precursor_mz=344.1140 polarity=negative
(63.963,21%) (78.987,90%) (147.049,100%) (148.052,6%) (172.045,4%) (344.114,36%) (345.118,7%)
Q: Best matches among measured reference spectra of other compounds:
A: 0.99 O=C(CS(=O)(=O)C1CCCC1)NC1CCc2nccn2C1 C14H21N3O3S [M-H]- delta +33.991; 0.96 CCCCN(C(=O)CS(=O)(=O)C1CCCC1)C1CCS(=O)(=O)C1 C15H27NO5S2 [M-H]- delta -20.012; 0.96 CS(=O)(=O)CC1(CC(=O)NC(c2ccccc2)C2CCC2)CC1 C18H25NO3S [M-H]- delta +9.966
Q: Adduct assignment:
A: [M-H]-
Q: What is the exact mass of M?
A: 345.1210
Q: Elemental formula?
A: C16H21F2NO3S
Q: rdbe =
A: 6
Q: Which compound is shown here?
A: 2-(cyclopentanesulfonyl)-N-[1-(2,5-difluorophenyl)propyl]acetamide
Q: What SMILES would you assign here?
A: CCC(NC(=O)CS(=O)(=O)C1CCCC1)c1cc(F)ccc1F
Q: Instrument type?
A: Bruker timsTOF Pro 2
Q: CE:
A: 20/40/60 eV combined
Q: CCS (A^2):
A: 178.3
